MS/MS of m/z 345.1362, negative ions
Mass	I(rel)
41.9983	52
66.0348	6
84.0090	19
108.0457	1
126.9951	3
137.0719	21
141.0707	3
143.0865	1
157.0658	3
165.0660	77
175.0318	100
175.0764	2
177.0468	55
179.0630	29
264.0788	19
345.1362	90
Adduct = [M-H]-
Candidate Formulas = C16H27Cl2F3 (-2.1 ppm), C13H28Cl2N2O4 (+2.5 ppm), C19H23ClN2O2 (-3.8 ppm), C10H24FN4O6P (+5.0 ppm); 38 CHNOPSFCl formulas within 5 ppm
Formula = C19H23ClN2O2
Fragments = 264.0788 C14H15ClNO2-, 179.0630 C11H12Cl-, 177.0468 C11H10Cl-, 175.0318 C11H8Cl-, 165.0660 C8H9N2O2-, 137.0719 C7H9N2O-, 84.0090 C3H2NO2-, 41.9983 CNO-
Diagnostic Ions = 41.9983 = cyanate
Smiles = C(O)(CNC(=O)C1(c2ccc(Cl)cc2)CCCC1)c1cccn1C
Instrument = Orbitrap ID-X, MSn scans merged into one pseudo-MS2
Collision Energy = merged NCE 20/30/40/60
